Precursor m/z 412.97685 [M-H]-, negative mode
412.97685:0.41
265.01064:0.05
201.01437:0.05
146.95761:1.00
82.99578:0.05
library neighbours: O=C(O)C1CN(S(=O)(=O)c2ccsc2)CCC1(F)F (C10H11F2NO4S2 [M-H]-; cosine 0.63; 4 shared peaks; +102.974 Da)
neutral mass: 413.9836
formula: C15H14N2O4S4
smiles: c1ccc(S(=O)(=O)Nc2cccc(C)c2NS(=O)(=O)c2cccs2)s1
instrument: Orbitrap ID-X
collision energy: 20% (normalized)
